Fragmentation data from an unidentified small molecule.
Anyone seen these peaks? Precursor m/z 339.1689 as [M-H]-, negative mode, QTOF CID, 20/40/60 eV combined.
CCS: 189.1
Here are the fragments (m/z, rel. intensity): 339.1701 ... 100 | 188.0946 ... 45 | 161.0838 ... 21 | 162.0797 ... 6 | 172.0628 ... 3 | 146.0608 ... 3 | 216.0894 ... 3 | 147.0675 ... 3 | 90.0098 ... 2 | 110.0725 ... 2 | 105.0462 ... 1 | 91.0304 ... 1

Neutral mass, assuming [M-H]-: 339.1689 + 1.0073 = 340.1762 Da.
formula_candidates=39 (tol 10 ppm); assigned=C16H20N8O; error=+0.5 ppm; rdbe=11
Fragment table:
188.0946 C9H10N5-, loss of C7H9N3O
172.0628 C8H6N5-, loss of C8H13N3O
162.0797 C7H8N5-, loss of C9H11N3O
161.0838 C8H9N4-, loss of C8H10N4O
Substructure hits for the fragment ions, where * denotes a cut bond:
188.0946 *CC(*)Nc1nc(C)nc2c1cnn2C
172.0628 *C(*)Nc1nc(C)nc2c1cnn2C
162.0797 *Nc1nc(C)nc2c1cnn2C
Annotation: Cc1cc(N2CCC(Nc3nc(C)nc4c3cnn4C)C2=O)n(C)n1, C16H20N8O
